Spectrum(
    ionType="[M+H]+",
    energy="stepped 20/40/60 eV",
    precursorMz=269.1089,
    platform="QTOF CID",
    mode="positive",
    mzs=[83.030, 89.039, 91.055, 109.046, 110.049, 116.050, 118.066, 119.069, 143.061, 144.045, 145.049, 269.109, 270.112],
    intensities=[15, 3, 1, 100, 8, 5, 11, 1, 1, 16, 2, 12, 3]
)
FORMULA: C16H13FN2O
SMILES: Fc1ccc(CNC(=O)c2ccc3cc[nH]c3c2)cc1
